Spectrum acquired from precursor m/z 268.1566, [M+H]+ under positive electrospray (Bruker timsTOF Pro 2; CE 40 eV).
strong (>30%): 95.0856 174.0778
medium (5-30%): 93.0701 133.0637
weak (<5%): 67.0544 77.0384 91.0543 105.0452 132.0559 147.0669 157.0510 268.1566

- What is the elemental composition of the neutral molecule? C15H17N5
- 2D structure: c1cnc(-c2ccnc(NC3CC4CCC3C4)n2)cn1
